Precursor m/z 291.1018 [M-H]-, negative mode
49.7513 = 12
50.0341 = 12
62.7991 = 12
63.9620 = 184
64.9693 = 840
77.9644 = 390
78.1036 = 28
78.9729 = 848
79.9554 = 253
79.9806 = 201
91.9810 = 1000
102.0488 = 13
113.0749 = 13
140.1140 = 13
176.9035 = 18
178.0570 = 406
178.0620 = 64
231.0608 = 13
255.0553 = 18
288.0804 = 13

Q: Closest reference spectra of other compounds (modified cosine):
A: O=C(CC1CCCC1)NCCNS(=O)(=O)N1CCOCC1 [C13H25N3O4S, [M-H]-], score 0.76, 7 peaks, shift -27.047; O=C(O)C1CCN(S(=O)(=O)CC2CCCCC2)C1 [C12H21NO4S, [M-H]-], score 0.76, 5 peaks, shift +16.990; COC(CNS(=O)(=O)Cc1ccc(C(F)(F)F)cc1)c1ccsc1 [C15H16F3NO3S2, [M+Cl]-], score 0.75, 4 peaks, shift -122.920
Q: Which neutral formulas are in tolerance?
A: C14H17ClN4O (0.0 ppm), C11H20N2O5S (-0.7 ppm), C6H19Cl2FN8 (-1.0 ppm), C12H21FN2OS2 (+3.9 ppm), C15H20N2S2 (+7.8 ppm); 37 CHNOPSFCl formulas within 10 ppm
Q: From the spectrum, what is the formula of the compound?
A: C11H20N2O5S
Q: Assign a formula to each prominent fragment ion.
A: 91.9810 CH2NO2S-; 78.9729 HNO2S-; 64.9693 HO2S-
Q: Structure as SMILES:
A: CC1CN(S(=O)(=O)N2CCC(C(=O)O)C2)CC(C)O1
Q: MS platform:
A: Bruker timsTOF Pro 2
Q: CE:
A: 60 eV
Q: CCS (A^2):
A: 184.1
